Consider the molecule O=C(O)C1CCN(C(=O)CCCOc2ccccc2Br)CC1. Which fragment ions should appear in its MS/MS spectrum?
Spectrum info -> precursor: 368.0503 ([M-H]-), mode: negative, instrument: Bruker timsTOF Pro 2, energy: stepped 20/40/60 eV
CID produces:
strong (>30%): 78.9194 [Br-] 170.9454 [C6H4BrO-] 196.0985 [C10H14NO3-] 368.0506 [C16H19BrNO4-]
medium (5-30%): 128.0719 [C6H10NO2-]
